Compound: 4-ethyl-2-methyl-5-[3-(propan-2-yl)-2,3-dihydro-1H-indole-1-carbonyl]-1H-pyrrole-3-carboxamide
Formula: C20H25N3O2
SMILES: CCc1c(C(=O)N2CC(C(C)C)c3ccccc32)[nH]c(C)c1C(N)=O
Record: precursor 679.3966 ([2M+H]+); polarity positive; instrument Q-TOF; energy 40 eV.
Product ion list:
#	Product m/z	norm. int.	Annotation
1	162.1280	0.19	C11H16N+
2	179.0814	0.23	C9H11N2O2+
3	188.1072	0.05	C12H14NO+
4	206.1194	0.03
5	340.2025	1.00	C20H26N3O2+
CCS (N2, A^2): 256.2
